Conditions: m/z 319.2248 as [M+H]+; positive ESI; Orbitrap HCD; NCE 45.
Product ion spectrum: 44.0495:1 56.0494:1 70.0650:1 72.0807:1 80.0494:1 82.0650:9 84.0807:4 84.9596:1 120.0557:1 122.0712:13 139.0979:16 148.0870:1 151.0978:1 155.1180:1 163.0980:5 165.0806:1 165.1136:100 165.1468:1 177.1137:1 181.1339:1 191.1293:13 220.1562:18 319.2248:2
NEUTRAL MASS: 318.2168
PRECURSOR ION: C16H27N6O+
FORMULA: C16H26N6O
SMILES: CN(C)c1ccc(N2CCN(CC(=O)N3CCCC3)CC2)nn1
